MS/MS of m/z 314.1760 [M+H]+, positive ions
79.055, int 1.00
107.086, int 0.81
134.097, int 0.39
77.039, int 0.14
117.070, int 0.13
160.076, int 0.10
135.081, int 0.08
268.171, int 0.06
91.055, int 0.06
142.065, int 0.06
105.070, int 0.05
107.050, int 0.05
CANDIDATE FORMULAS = C19H23NO3 (+3.0 ppm), C17H25F2NS (+3.7 ppm), C11H28ClN5OS (-5.1 ppm), C12H20FN7O2 (+7.9 ppm); 26 CHNOPSFCl formulas within 10 ppm
FORMULA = C19H23NO3
PRECURSOR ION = C19H24NO3+
FRAGMENTS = 134.097 C9H12N+, 117.070 C9H9+, 107.086 C8H11+, 79.055 C6H7+, 77.039 C6H5+
GROUPS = carboxylic acid; amide; benzene ring
NAME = rac-3-{[(1R,2R,4R)-bicyclo[2.2.2]oct-5-en-2-yl]formamido}-2-methyl-2-phenylpropanoic acid
SMILES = CC(CNC(=O)C1CC2C=CC1CC2)(C(=O)O)c1ccccc1
INSTRUMENT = Bruker timsTOF Pro 2
COLLISION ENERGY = 40 eV
CCS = 171.9
